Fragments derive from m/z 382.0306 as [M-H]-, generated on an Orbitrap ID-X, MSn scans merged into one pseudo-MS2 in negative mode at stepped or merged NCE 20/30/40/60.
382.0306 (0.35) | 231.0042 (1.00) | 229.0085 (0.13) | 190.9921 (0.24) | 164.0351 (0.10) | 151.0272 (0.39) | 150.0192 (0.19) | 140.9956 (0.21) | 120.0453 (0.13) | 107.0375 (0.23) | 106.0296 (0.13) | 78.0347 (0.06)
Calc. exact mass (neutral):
383.0392
Formula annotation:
C15H8F7NO3
Label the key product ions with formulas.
231.0042 C8H2F7-, 151.0272 C7H5NO3-, 107.0375 C6H5NO-
The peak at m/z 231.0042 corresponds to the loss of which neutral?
C7H5NO3
Functional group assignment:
carboxylic acid, phenol, aniline nitrogen, benzene ring, trifluoromethyl, aryl fluoride
Which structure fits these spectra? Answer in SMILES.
O=C(O)c1cc(NCc2c(F)c(F)c(C(F)(F)F)c(F)c2F)ccc1O
Which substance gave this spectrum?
Nelonemdaz
